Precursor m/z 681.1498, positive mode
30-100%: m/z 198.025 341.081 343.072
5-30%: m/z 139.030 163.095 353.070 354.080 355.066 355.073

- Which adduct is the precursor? [2M+H]+
- Predicted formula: C15H17FN2O2S2
- Output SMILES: Cc1ncc(S(=O)(=O)N2CCCC2c2ccc(F)cc2C)s1
- Which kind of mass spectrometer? Bruker timsTOF Pro 2
- Which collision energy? 20/40/60 eV combined
- CCS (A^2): 232.5
